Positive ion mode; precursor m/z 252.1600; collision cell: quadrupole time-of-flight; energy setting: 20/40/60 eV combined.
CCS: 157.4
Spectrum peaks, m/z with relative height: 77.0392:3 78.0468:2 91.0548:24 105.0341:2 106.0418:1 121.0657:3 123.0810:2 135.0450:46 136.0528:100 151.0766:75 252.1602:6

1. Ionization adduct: [M+H]+
2. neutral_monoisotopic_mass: 251.1521
3. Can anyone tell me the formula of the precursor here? C14H22NO3+
4. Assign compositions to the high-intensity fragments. 151.0766 C9H11O2+; 136.0528 C8H8O2+; 135.0450 C8H7O2+; 91.0548 C7H7+; 77.0392 C6H5+
5. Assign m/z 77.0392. C6H5+
6. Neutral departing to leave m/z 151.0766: C5H11NO
7. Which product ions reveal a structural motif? 91.0548 = benzyl/tropylium, 77.0392 = phenyl
8. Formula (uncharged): C14H21NO3
9. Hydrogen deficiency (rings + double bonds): 5
10. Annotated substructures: methoxy; secondary amine; benzene ring
11. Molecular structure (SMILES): COc1cccc(CNC2CCCOC2)c1OC
